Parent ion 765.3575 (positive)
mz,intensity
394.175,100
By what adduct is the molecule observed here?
[2M+Na]+
Based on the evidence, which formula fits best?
C20H25N3O4
Instrument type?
Bruker timsTOF Pro 2
Which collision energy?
stepped 20/40/60 eV
CCS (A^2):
272.4
